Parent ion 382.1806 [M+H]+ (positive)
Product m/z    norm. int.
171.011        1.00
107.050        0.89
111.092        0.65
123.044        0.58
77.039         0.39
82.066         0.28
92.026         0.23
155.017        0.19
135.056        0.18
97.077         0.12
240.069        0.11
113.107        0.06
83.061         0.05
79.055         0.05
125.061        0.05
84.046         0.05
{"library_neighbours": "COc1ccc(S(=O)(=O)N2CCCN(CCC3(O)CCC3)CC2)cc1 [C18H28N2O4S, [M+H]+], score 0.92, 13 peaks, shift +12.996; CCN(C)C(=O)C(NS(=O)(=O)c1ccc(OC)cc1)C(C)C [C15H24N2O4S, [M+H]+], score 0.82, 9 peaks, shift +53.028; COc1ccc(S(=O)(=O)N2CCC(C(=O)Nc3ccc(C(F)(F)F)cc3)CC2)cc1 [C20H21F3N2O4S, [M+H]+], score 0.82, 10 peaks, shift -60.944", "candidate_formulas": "C10H27Cl2F2N9 (-0.3 ppm), C12H26F3N3O7 (+2.7 ppm), C18H27N3O4S (+2.9 ppm), C16H24FN7OS (-3.6 ppm), C10H26F3N7O3S (-9.6 ppm); 71 CHNOPSFCl formulas within 10 ppm", "formula": "C18H27N3O4S", "precursor_ion": "C18H28N3O4S+", "fragments": "171.011 C7H7O3S+, 155.017 C7H7O2S+, 135.056 C7H7N2O+, 111.092 C6H11N2+, 107.050 C7H7O+, 97.077 C5H9N2+, 82.066 C5H8N+, 77.039 C6H5+", "smiles": "COc1ccc(S(=O)(=O)N2CCCN(CC(=O)N3CCCC3)CC2)cc1", "instrument": "Bruker timsTOF Pro 2", "collision_energy": "60 eV", "ccs": "192.4"}
